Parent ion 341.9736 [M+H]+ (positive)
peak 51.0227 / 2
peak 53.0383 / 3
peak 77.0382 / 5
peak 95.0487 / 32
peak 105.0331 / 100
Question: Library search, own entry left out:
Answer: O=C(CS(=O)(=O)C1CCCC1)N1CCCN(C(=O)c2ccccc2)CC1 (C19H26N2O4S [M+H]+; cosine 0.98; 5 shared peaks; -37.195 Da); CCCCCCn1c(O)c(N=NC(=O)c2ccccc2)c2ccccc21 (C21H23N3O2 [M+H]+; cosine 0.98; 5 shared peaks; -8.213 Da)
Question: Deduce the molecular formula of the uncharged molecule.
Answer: C11H8IN3O2
Question: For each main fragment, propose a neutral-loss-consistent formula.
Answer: 105.0331 C7H5O+, 77.0382 C6H5+
Question: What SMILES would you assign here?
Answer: N(C(=O)c1ccccc1)c1[nH]c(=O)ncc1I
Question: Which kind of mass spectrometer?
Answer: Orbitrap ID-X
Question: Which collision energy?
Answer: 60% (normalized)
